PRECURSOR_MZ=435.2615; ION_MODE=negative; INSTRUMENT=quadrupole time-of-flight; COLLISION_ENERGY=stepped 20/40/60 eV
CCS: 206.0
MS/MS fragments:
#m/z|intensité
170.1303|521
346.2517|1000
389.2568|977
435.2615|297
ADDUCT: [M+HCOO]-
NEUTRAL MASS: 390.2631
PRECURSOR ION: C22H35N4O5-
FRAGMENTS: 389.2568 C21H33N4O3-, 346.2517 C20H32N3O2-, 170.1303 C8H16N3O-
NEUTRAL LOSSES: CH2O2 (formic acid from the adduct) to 389.2568
FORMULA: C21H34N4O3
NAME: 3-({2-[2-(adamantan-1-yl)acetamido]acetamido}methyl)piperidine-1-carboxamide
SMILES: NC(=O)N1CCCC(CNC(=O)CNC(=O)CC23CC4CC(CC(C4)C2)C3)C1
